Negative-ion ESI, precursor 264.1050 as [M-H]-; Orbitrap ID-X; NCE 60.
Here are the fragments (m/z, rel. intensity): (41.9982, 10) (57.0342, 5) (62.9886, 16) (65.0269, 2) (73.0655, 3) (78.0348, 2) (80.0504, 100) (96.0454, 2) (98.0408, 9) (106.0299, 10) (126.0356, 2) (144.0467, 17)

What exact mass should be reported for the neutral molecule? 265.1126
Ion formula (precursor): C11H16F2NO4-
Label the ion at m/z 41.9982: CNO-
Identify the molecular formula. C11H17F2NO4
Which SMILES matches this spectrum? CC(C)(C)OC(=O)N1CCC(F)(F)C(C(=O)O)C1
